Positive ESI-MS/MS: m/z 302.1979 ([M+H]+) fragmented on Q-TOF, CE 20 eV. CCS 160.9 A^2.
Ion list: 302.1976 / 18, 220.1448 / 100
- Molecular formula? C16H23N5O
- Annotate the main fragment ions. 220.1448 C12H18N3O+
- Predicted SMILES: Cc1nccn1CCCC(=O)N1CCCC(c2ccn[nH]2)C1
